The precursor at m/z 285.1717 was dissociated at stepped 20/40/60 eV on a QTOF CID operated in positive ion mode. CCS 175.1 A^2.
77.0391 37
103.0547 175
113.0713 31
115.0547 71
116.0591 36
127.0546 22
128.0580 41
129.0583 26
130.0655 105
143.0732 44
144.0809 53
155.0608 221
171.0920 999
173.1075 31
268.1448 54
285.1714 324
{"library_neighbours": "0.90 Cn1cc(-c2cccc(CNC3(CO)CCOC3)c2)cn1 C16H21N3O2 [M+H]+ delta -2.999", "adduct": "[M+H]+", "formula": "C16H20N4O", "fragments": "268.1448 C16H18N3O+, 171.0920 C11H11N2+, 155.0608 C10H7N2+, 144.0809 C10H10N+, 143.0732 C10H9N+, 130.0655 C9H8N+, 115.0547 C9H7+, 103.0547 C8H7+", "diagnostic_ions": "77.0391 = phenyl", "rdbe": "9", "groups": "amide, tertiary amine, benzene ring, pyrrolidine, pyrazole", "smiles": "Cn1cc(-c2cccc(CN3CCC(C(N)=O)C3)c2)cn1"}
